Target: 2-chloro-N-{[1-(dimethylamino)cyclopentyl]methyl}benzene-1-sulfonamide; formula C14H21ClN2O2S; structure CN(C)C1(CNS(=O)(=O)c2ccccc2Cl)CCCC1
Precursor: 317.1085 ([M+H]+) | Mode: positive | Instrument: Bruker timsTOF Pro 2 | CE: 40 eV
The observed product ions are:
>30%: [111.000 [C6H4Cl+] 174.962 [C6H4ClO2S+]]
5-30%: [79.055 [C6H7+] 81.070 [C6H9+] 96.081 [C6H10N+] 139.006 203.988 [C7H7ClNO2S+]]
<5%: [75.023 [C6H3+]]
